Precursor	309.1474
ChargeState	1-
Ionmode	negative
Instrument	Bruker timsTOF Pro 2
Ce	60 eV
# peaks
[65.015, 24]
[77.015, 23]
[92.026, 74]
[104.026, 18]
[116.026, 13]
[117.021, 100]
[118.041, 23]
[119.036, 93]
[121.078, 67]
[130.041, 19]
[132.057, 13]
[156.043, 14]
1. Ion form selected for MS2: [M-H]-
2. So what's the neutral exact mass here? 310.1542
3. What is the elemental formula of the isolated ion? C16H17N6O-
4. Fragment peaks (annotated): 121.078 C7H9N2-, 119.036 C5H3N4-, 117.021 C5HN4-, 92.026 C4H2N3-, 65.015 C3HN2-
5. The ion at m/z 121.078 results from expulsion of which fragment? C9H8N4O
6. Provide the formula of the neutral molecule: C16H18N6O
7. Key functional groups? aniline nitrogen; nitrile; pyrazole
8. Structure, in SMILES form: n1(CC2CC2)cc(C2OCCC2Nc2cnc(C#N)cn2)cn1
9. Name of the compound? 5-{[(2R,3S)-2-[1-(cyclopropylmethyl)-1H-pyrazol-4-yl]oxolan-3-yl]amino}pyrazine-2-carbonitrile
